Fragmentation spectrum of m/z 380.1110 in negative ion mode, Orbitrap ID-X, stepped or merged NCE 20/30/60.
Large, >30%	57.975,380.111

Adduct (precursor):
[M-H]-
Formula:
C17H23N3O3S2
Structure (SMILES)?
c1cc2c(cc1S(=O)(=O)NCc1nnc(C(C)(C)C)s1)CC(C)(C)O2
